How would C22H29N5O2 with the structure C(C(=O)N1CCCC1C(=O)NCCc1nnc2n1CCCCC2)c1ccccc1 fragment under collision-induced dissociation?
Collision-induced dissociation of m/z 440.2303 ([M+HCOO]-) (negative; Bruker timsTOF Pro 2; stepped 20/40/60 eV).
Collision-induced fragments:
msms = {
    113.071: (10, "C5H9N2O-"),
    117.034: (3, "C8H5O-"),
    150.104: (9, "C8H12N3-"),
    276.184: (100, "C14H22N5O-"),
    394.226: (89, "C22H28N5O2-")
}
Collision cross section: 207.6
